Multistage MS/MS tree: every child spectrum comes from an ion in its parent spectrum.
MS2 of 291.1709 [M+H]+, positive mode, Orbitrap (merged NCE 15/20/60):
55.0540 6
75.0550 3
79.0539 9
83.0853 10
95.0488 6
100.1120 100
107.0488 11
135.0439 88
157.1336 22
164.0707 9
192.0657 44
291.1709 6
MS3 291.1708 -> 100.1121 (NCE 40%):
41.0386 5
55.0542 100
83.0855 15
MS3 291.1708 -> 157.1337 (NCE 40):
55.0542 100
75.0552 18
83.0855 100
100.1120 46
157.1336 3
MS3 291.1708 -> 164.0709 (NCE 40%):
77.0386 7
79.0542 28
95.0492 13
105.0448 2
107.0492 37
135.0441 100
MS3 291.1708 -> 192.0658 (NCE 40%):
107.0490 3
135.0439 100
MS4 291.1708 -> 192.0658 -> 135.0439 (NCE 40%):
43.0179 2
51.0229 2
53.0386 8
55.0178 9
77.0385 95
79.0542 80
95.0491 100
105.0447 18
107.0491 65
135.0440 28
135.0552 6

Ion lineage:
C16H23N2O3+ -(C10H9NO3)-> C6H14N+
C16H23N2O3+ -(C8H6O2)-> C8H17N2O+
C16H23N2O3+ -(C7H13NO)-> C9H10NO2+
C16H23N2O3+ -(C6H13N)-> C10H10NO3+ -(C2H3NO)-> C8H7O2+
Question: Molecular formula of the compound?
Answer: C16H22N2O3
Question: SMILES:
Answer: Cc1ccc(O)c(C(=O)NCC(=O)NC2CCCCC2)c1
